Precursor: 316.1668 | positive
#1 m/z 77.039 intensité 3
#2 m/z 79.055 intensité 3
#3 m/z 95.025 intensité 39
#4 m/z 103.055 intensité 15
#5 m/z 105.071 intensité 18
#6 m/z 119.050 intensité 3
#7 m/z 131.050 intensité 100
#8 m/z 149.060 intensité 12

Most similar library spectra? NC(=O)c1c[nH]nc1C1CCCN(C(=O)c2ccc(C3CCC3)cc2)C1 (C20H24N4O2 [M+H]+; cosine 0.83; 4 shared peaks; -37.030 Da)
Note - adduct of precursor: [M+H]+
Top-ranked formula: C17H21N3O3
Characteristic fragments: 77.039 = phenyl
Write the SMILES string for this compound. C(CNC(=O)c1cnn(C(C)(C)C)c1)c1ccc(C(=O)O)cc1
MS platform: Bruker timsTOF Pro 2
CE: 40 eV
CCS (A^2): 180.5
